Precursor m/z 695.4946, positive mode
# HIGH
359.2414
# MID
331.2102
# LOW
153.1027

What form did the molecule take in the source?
[2M+Na]+
Write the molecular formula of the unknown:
C18H32N4O2
functional_groups:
amide; methoxy; tertiary amine; piperidine; pyrazole
Translate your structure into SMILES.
CCc1nn(C)c(OC)c1CNC(=O)C(C(C)C)N1CCCCC1
Instrument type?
Bruker timsTOF Pro 2
Which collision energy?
40 eV
Collision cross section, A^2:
268.0
